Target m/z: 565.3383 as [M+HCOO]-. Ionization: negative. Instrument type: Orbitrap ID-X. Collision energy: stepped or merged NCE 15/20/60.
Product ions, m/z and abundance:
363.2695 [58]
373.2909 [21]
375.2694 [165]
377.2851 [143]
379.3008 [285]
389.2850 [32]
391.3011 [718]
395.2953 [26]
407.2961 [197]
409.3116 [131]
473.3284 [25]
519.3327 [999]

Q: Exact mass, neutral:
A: 520.3400
Q: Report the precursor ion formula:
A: C31H49O9-
Q: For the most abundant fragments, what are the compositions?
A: 519.3327 C30H47O7-; 409.3116 C28H41O2-; 407.2961 C28H39O2-; 379.3008 C27H39O-; 377.2851 C27H37O-
Q: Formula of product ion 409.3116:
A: C28H41O2-
Q: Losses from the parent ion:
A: CH2O2 (formic acid from the adduct) to 519.3327
Q: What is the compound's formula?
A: C30H48O7
Q: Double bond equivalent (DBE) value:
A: 7
Q: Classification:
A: Prenol lipids
Q: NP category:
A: Terpenoids / Triterpenoids / Oleanane triterpenoids
Q: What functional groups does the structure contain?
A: carboxylic acid; alcohol
Q: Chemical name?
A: Platicodigenin
Q: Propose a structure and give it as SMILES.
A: CC1(C)CCC2(C(=O)O)C(O)CC3(C)C(=CCC4C5(C)CC(O)C(O)C(CO)(CO)C5CCC43C)C2C1
Q: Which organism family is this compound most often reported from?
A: Campanulaceae
